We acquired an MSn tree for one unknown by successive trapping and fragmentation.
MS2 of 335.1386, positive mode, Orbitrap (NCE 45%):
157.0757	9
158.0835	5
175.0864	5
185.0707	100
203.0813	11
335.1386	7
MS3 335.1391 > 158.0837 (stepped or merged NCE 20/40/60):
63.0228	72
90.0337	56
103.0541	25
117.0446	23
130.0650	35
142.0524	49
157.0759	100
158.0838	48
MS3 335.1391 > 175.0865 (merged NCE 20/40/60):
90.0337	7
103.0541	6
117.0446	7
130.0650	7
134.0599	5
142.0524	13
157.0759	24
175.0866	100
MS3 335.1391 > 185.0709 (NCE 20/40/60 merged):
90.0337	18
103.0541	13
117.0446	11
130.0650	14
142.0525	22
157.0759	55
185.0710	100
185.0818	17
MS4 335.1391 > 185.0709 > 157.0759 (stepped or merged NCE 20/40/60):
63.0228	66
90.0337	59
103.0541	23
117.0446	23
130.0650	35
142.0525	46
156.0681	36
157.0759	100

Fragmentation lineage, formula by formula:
C20H19N2O3+ -(C10H9O3)-> C10H10N2+
C20H19N2O3+ -(C10H8O2)-> C10H11N2O+
C20H19N2O3+ -(C9H10O2)-> C11H9N2O+ -(CO)-> C10H9N2+
Question: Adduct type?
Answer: [M+H]+
Question: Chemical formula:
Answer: C20H18N2O3
Question: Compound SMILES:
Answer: Cc1ccc(C(=O)COC(=O)c2ccc3nc(C)c(C)nc3c2)cc1
Question: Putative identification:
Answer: 2-(4-methylphenyl)-2-oxoethyl 2,3-dimethyl-6-quinoxalinecarboxylate
